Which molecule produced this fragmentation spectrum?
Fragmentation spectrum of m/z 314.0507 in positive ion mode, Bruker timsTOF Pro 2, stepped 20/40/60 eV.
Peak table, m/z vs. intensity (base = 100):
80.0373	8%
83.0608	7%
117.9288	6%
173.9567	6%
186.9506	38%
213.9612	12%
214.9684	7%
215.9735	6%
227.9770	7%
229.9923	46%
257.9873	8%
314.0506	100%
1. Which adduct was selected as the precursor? [M+H]+
2. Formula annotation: C12H16BrN3O2
3. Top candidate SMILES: COc1nc(N2CCOC(C3CC3)C2)ncc1Br
